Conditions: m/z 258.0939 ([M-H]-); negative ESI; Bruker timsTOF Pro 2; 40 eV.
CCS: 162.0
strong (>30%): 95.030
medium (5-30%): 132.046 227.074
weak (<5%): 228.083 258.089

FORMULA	C15H14FNO2
RDBE	9
SMILES	COCc1cccc(NC(=O)c2ccc(F)cc2)c1
